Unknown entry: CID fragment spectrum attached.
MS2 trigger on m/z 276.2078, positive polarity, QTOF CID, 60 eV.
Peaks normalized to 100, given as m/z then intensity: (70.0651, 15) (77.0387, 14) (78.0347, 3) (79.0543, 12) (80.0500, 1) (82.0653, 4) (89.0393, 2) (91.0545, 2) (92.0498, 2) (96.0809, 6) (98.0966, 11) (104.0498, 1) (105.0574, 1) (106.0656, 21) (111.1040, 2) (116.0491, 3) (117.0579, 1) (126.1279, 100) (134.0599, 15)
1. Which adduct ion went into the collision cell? [M+H]+
2. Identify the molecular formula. C16H25N3O
3. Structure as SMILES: CN1CCC(CCNCc2cccc(C(N)=O)c2)CC1
4. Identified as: 3-({[2-(1-methylpiperidin-4-yl)ethyl]amino}methyl)benzamide
